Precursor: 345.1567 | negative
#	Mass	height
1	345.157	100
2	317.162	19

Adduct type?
[M-H]-
Candidate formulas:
C17H22N4O4 (-0.4 ppm), C19H29Cl2F (+2.7 ppm), C10H19FN10O3 (+4.1 ppm); 29 CHNOPSFCl formulas within 5 ppm
Predicted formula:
C17H22N4O4
What's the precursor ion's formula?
C17H21N4O4-
Groups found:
amide, tertiary amine, benzene ring, morpholine
Top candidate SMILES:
c1(=O)[nH]c2cc(C(=O)NCC3CN(C)CCO3)ccc2n(CC)c1=O
Which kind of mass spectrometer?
Orbitrap ID-X
Collision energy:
20% (normalized)
